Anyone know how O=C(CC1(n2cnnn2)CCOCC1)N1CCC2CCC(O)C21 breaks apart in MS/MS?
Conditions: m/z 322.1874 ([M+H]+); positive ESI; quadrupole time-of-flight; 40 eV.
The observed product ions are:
peakList <- data.frame(moz = c(81.070, 83.050, 83.086, 91.053, 108.082, 109.064, 110.097, 112.076, 126.091, 136.076, 154.087, 204.138, 216.142, 222.149, 234.149, 252.158),
  ab = c(11, 7, 5, 5, 16, 16, 29, 6, 63, 45, 100, 7, 6, 13, 33, 5),
  ion = c("C6H9+", "C5H7O+", "C6H11+", "C7H7+", "C7H10N+", "C7H9O+", "C7H12N+", "C6H10NO+", "C7H12NO+", "C8H10NO+", "C8H12NO2+", "C13H18NO+", NA, "C13H20NO2+", "C14H20NO2+", "C14H22NO3+"))
Collision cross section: 169.2
